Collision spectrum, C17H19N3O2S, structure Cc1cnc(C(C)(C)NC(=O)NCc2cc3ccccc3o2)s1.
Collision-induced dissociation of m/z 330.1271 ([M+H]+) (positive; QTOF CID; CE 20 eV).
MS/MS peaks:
above 30% of base peak | 140.0536 [C7H10NS+]
5-30% | 157.0800 [C7H13N2S+], 183.0595 [C8H11N2OS+]
below 5% | 131.0500 [C9H7O+]
